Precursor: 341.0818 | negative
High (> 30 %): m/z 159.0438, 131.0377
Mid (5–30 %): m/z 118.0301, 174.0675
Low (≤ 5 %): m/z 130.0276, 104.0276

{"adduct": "[M-H]-", "formula": "C17H15ClN4O2", "fragments": "174.0675 C9H8N3O-; 118.0301 C7H4NO-", "smiles": "Cn1ncnc1-c1ccc(OCC(=O)Nc2cccc(Cl)c2)cc1", "instrument": "Bruker timsTOF Pro 2", "collision_energy": "60 eV", "ccs": "184.0"}
